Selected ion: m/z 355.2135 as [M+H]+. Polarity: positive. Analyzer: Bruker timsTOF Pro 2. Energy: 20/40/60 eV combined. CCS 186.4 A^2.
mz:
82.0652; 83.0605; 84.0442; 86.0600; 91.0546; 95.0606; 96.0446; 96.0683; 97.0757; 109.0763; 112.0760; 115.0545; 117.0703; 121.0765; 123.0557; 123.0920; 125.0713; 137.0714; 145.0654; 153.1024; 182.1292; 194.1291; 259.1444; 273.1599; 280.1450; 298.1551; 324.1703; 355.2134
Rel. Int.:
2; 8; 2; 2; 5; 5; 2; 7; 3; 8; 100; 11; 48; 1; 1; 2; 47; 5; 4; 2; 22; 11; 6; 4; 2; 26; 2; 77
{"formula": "C20H26N4O2", "smiles": "CN1CCOC(CNC(=O)C2(c3ccccc3)CC2)C1c1cncn1C"}
